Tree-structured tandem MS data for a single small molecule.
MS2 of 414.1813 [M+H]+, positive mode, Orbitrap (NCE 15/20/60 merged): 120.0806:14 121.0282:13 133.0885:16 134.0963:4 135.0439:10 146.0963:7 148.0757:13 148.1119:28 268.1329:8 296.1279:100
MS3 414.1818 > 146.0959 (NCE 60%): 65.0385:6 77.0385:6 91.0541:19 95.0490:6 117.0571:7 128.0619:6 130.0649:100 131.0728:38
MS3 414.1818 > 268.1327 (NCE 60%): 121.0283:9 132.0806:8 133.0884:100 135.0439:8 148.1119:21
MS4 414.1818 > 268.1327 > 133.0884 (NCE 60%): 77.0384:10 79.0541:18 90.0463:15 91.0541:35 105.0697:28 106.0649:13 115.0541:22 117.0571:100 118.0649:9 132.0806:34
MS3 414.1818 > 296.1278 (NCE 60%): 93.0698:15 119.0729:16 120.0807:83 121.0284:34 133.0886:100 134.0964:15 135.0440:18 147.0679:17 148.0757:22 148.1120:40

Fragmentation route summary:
C25H24N3O3+ -(C15H12N2O3)-> C10H12N+
C25H24N3O3+ -(C8H6N2O)-> C17H18NO2+ -(C8H7O2)-> C9H11N+
C25H24N3O3+ -(C7H6N2)-> C18H18NO3+
{"formula": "C25H23N3O3", "smiles": "CCc1cccc(C)c1NC(=O)COc1ccccc1C(=O)Nc1ccc(C#N)cc1"}
